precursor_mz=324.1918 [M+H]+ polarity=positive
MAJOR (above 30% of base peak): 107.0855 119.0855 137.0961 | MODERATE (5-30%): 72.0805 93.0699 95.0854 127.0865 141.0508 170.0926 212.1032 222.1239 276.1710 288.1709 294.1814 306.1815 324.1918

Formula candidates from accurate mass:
C16H25N3O4 (+0.1 ppm), C16H31ClFNS (-1.4 ppm), C9H22FN9O3 (+4.8 ppm); 12 CHNOPSFCl formulas within 5 ppm
What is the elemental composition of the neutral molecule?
C16H25N3O4
Top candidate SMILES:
CC(C)(C)c1nnc(C(=O)NCC2CCC3(CCOCC3)O2)o1
Instrument:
Orbitrap ID-X
Energy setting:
NCE 20%
